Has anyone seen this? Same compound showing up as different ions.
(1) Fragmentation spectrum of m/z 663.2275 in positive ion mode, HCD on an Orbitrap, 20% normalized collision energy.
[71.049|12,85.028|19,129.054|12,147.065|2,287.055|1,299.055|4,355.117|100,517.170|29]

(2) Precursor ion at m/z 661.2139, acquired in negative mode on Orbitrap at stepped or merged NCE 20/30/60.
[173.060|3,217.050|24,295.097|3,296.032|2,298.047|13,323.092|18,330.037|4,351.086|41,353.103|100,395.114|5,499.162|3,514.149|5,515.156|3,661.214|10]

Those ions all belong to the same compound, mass 662.2202 from 663.2275 as [M+H]+; 662.2212 from 661.2139 as [M-H]-.
What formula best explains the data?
C32H38O15
Fragment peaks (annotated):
from the [M+H]+ precursor, 517.170 C26H29O11+; 355.117 C20H19O6+; 129.054 C6H9O3+; 85.028 C4H5O2+; 71.049 C4H7O+
Class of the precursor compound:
Flavonoids
What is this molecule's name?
Epimedoside A
Structural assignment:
CC(C)=CCc1c(OC2OC(CO)C(O)C(O)C2O)cc(O)c2c(=O)c(OC3OC(C)C(O)C(O)C3O)c(-c3ccc(O)cc3)oc12
Most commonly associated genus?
Epimedium
